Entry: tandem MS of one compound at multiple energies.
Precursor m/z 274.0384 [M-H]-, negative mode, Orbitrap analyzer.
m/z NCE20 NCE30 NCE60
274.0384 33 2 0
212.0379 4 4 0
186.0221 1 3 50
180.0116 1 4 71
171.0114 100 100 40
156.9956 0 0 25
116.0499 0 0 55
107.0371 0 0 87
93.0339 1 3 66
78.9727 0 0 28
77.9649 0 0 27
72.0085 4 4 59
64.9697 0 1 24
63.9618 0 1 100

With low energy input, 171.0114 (C7H7O3S-) is the prominent product ion; with high energy input, 63.9618 (O2S-) is.
Question: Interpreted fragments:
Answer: 186.0221 C7H8NO3S-; 180.0116 C8H6NO2S-; 171.0114 C7H7O3S-; 156.9956 C6H5O3S-; 93.0339 C6H5O-; 78.9727 HNO2S-; 77.9649 NO2S-; 72.0085 C2H2NO2-
Question: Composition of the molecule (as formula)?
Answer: C10H13NO6S
Question: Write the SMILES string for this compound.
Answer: COc1ccccc1S(=O)(=O)NC(CO)C(=O)O
Question: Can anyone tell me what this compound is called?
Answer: (2R)-3-hydroxy-2-(2-methoxybenzenesulfonamido)propanoic acid
